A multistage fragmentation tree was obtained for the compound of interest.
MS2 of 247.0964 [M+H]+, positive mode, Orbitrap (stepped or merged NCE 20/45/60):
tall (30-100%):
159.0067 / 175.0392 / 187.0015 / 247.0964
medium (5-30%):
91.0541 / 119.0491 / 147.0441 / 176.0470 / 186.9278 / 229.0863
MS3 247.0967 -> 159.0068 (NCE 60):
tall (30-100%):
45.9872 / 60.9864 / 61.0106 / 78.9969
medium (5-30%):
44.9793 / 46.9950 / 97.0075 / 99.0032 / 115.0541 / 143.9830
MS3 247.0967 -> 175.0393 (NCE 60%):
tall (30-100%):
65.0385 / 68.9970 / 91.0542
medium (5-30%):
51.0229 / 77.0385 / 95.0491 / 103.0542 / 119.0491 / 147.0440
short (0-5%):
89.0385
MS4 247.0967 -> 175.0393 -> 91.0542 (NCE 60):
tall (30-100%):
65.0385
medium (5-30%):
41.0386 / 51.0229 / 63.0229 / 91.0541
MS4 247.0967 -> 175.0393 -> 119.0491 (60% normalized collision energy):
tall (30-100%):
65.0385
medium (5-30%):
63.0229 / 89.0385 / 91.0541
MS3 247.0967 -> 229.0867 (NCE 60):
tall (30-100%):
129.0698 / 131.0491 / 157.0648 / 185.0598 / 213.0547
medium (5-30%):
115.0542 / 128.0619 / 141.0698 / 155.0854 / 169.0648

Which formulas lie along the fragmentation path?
C14H15O4+ -(C5H12O)-> C9H3O3+
C14H15O4+ -(C4H8O)-> C10H7O3+ -(C2O2)-> C8H7O+
C14H15O4+ -(H2O)-> C14H13O3+
Which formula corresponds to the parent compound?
C14H14O4
Classification:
Coumarins and derivatives / Furanocoumarins
Proposed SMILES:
CC(C)(O)C1Cc2cc3ccc(=O)oc3cc2O1
Which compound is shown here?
Marmesin
Natural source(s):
Angelica gigas, Angelica decursiva, Angelica dahurica, Halosciastrum melanotilingia and 50 more
